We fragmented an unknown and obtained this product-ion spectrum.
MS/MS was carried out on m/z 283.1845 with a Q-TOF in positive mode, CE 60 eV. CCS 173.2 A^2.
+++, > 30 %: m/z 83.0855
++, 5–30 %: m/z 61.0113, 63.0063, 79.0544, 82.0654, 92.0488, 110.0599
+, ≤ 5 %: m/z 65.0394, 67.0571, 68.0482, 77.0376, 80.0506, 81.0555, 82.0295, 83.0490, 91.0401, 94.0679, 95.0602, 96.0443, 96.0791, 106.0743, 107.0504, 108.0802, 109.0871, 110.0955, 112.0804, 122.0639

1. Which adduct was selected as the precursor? [M+H]+
2. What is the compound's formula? C15H26N2OS
3. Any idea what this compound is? 7-[2-(cyclohexylsulfanyl)ethyl]-2,7-diazaspiro[4.4]nonan-3-one
4. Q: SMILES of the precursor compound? O=C1CC2(CCN(CCSC3CCCCC3)C2)CN1
